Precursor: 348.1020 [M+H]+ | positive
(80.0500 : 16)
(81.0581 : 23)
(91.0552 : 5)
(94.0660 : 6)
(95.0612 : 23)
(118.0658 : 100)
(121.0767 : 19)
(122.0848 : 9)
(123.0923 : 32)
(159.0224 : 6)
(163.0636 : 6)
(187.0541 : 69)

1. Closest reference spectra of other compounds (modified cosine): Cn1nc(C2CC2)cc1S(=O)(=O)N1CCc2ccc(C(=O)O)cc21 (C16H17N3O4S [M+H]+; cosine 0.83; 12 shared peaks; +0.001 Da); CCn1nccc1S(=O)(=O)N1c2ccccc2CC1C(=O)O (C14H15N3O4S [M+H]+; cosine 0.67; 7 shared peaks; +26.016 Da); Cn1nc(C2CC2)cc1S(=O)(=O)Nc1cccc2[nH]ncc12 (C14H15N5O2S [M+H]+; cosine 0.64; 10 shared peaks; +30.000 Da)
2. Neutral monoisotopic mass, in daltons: 347.0940
3. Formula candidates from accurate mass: C13H18FN3O5S (-1.1 ppm), C16H17N3O4S (+2.2 ppm), C14H14FN7OS (-5.0 ppm); 86 CHNOPSFCl formulas within 10 ppm
4. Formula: C16H17N3O4S
5. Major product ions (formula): 123.0923 C7H11N2+, 122.0848 C7H10N2+, 121.0767 C7H9N2+, 118.0658 C8H8N+, 95.0612 C5H7N2+
6. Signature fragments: 91.0552 = benzyl/tropylium
7. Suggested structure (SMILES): n1c(C2CC2)cc(S(=O)(=O)N2c3ccccc3CC2C(=O)O)n1C
8. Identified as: 1-[(3-cyclopropyl-1-methyl-1H-pyrazol-5-yl)sulfonyl]-2,3-dihydro-1H-indole-2-carboxylic acid
9. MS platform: Bruker timsTOF Pro 2
10. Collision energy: 40 eV
11. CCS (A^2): 176.0
